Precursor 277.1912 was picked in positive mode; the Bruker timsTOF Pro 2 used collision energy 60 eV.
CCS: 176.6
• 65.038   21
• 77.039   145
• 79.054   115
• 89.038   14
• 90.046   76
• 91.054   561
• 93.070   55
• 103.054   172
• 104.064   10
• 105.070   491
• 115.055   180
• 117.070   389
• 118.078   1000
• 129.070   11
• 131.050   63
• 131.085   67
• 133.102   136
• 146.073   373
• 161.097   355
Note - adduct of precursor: [M+H]+
Q: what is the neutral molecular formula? C16H24N2O2
What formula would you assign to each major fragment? 146.073 C10H10O+, 118.078 C9H10+, 117.070 C9H9+
Diagnostic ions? 77.039 = phenyl
What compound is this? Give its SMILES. CCCNC(=O)CNC(=O)c1ccc(C(C)(C)C)cc1
